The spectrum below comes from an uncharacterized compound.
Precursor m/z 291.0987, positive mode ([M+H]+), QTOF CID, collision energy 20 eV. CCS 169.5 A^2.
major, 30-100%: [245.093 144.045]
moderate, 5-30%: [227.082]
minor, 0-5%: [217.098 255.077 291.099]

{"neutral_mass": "290.0903", "neutral_losses": "H4O2 (two waters) to 255.077; CH2O2 (formic acid (or H2O + CO)) to 245.093", "formula": "C14H14N2O5", "groups": "carboxylic acid, amide, alcohol, benzene ring", "smiles": "CC(O)(CNC(=O)c1cc(-c2ccccc2)no1)C(=O)O"}
